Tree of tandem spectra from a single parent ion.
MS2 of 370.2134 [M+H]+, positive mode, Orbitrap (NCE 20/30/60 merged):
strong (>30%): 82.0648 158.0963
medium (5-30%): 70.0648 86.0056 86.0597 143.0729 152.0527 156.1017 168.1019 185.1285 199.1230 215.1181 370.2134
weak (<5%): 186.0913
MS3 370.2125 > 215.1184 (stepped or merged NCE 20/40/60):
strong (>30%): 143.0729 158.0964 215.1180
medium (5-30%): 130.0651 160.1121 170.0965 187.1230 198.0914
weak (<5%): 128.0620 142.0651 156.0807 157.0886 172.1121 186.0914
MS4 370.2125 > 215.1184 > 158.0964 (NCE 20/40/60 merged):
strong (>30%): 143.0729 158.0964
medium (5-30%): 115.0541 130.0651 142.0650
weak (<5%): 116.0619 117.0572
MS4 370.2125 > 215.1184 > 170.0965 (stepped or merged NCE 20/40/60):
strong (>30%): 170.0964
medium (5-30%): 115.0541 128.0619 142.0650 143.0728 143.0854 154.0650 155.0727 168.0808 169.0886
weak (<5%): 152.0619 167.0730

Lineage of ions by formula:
C21H28N3O3+ -(C8H13NO2)-> C13H15N2O+ -(C2H3NO)-> C11H12N+
C21H28N3O3+ -(C8H13NO2)-> C13H15N2O+ -(CH3NO)-> C12H12N+
FORMULA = C21H27N3O3
SMILES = CCc1cccc2c(CC(=O)N3CCC4(CC3)NC(=O)C(CC)O4)c[nH]c12
